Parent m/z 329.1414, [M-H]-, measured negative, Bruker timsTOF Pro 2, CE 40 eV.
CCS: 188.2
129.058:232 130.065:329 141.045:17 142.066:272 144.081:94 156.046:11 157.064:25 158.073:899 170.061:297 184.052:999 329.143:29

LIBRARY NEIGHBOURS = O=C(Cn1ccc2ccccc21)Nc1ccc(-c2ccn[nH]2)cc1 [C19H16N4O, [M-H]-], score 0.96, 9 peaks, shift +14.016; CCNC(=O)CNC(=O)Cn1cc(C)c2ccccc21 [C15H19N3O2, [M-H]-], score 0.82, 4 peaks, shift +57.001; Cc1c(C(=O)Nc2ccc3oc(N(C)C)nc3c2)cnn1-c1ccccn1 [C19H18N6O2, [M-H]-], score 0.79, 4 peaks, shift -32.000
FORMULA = C20H18N4O
SMILES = Cc1cc2ccccc2n1CC(=O)Nc1ccc(-c2cc[nH]n2)cc1
